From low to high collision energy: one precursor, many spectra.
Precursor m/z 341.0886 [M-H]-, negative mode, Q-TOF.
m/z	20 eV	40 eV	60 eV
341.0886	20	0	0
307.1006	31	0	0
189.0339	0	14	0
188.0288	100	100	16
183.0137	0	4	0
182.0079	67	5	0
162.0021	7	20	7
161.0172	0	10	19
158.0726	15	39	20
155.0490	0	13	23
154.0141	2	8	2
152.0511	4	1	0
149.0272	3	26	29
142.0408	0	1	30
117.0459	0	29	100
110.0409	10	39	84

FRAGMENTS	188.0288 C9H6N3S-; 182.0079 C8H5FNOS-; 162.0021 C8H4NOS-; 158.0726 C9H8N3-; 142.0408 C8H4N3-; 110.0409 C6H5FN-
FORMULA	C17H15FN4OS
SMILES	Nc1nc(CSCC(=O)Nc2cccc(F)c2)nc2ccccc12
